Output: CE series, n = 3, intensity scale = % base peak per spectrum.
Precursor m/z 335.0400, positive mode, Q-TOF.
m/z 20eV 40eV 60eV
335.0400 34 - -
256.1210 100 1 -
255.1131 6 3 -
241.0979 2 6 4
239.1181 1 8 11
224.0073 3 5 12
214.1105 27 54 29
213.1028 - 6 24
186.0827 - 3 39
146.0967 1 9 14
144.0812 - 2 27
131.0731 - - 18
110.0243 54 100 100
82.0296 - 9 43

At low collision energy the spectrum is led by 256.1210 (C15H16N2O2+); at high energy, 110.0243 (C5H4NO2+) takes over.
{"adduct": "[M+H]+", "fragments": "256.1210 C15H16N2O2+; 239.1181 C15H15N2O+; 224.0073 C10H11BrN+; 214.1105 C13H14N2O+; 213.1028 C13H13N2O+; 146.0967 C10H12N+; 144.0812 C10H10N+; 110.0243 C5H4NO2+", "formula": "C15H15BrN2O2", "smiles": "C(=O)(c1coc(C)n1)N1CCCc2cc(C)cc(Br)c21"}
